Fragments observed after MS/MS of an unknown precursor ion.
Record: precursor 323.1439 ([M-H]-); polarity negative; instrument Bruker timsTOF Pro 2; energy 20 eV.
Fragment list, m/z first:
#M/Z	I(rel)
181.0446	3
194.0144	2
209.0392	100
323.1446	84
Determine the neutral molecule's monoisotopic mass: 324.1508
What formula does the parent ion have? C16H23N2O3S-
Fragment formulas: 209.0392 C9H9N2O2S-, 181.0446 C8H9N2OS-
m/z 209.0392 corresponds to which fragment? C9H9N2O2S-
Which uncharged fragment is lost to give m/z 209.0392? C7H14O
What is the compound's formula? C16H24N2O3S
Compute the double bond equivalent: 6
Predicted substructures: ester; thioether; pyrimidine
Enter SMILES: CSc1nc(C)c(CCC(=O)OC2CCCCCC2)c(=O)[nH]1
Identify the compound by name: cycloheptyl 3-[4-methyl-2-(methylsulfanyl)-6-oxo-1,6-dihydropyrimidin-5-yl]propanoate
